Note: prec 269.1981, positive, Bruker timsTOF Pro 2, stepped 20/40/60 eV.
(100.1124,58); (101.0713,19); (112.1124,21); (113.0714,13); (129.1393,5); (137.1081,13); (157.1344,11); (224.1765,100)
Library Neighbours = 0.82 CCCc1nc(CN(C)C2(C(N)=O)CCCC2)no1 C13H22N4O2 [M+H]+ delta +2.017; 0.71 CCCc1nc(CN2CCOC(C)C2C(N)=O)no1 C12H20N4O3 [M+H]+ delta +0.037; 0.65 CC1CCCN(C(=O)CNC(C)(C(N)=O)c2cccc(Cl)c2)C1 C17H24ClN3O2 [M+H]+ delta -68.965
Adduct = [M+H]+
Formula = C13H24N4O2
Fragments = 224.1765 C12H22N3O+, 157.1344 C8H17N2O+, 137.1081 C8H13N2+, 129.1393 C7H17N2+, 113.0714 C5H9N2O+, 112.1124 C7H14N+, 101.0713 C4H9N2O+, 100.1124 C6H14N+
Rdbe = 4
Groups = amide, secondary amine
Smiles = CC(C)CC(C)(NCc1nnc(C(C)C)o1)C(N)=O
